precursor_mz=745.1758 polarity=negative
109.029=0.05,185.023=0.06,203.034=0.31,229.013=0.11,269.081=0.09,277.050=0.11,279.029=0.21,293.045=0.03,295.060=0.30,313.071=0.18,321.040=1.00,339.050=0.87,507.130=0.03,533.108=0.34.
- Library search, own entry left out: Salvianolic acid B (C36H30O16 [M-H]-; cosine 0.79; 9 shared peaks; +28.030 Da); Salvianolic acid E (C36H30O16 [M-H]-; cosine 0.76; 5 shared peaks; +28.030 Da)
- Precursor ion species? [M-H]-
- Exact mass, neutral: 746.1847
- Which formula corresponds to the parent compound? C38H34O16
- Anyone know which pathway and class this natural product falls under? Shikimates and Phenylpropanoids > Lignans
- Give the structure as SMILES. COC(=O)C(Cc1ccc(O)c(O)c1)OC(=O)C=Cc1ccc(O)c2c1C(C(=O)OC(Cc1ccc(O)c(O)c1)C(=O)OC)C(c1ccc(O)c(O)c1)O2
- Name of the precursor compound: Dimethyl lithospermate B
- Source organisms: Salvia przewalskii, Cynoglossum stylosum
- Instrument: Orbitrap ID-X
- Collision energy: NCE 30%
